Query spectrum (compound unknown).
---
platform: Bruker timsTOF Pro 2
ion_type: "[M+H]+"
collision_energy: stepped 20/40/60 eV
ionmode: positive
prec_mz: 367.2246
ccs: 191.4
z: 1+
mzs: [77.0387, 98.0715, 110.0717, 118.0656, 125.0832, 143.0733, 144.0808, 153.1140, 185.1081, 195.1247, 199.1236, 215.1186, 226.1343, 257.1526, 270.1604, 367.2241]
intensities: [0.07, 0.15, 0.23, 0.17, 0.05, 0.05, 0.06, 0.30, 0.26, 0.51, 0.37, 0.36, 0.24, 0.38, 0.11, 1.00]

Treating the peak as [M+H]+ leaves a neutral of 367.2246 - 1.0073 = 366.2173 Da.
Within 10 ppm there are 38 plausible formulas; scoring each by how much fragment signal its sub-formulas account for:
C20H26N6O +1.4 ppm, 100%
C17H27FN6O2 -1.7 ppm, 89%
C18H31N4O2P -3.1 ppm, 89%
C17H30N6OS -7.8 ppm, 78%
Fragment-based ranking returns C20H26N6O; error = +1.4 ppm, RDBE = 11.
The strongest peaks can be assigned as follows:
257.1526 C13H17N6+, loss of C7H10O
226.1343 C14H16N3+, loss of C6H11N3O
215.1186 C13H15N2O+, loss of C7H12N4
199.1236 C13H15N2+, loss of C7H12N4O
195.1247 C9H15N4O+, loss of C11H12N2
185.1081 C12H13N2+, loss of C8H14N4O
153.1140 C7H13N4+, loss of C13H14N2O
110.0717 C5H8N3+, loss of C15H19N3O
98.0715 C4H8N3+, loss of C16H19N3O
Observed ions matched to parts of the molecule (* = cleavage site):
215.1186 *OCC(*)c1c(C)nn(-c2ccccc2)c1C
199.1236 *CC(*)c1c(C)nn(-c2ccccc2)c1C
195.1247 *C1COCCN1Cc1n[nH]c(CC)n1
185.1081 *C(*)c1c(C)nn(-c2ccccc2)c1C
All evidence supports C20H26N6O with the connectivity Cc1c(C2COCCN2Cc2n[nH]c(CC)n2)c(C)nn1-c1ccccc1.
